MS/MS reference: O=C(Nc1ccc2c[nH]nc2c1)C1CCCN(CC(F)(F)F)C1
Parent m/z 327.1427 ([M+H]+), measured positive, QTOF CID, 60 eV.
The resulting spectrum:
s [> 30 %]: 110.021 [C3H3F3N+], 166.084 [C7H11F3N+], 138.053 [C5H7F3N+], 126.053 [C4H7F3N+], 134.072 [C7H8N3+]
m [5–30 %]: 112.037 [C3H5F3N+], 107.061 [C6H7N2+], 83.010 [C2H2F3+], 117.045 [C7H5N2+], 76.056, 80.049 [C5H6N+], 132.055 [C7H6N3+]
CCS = 176.7
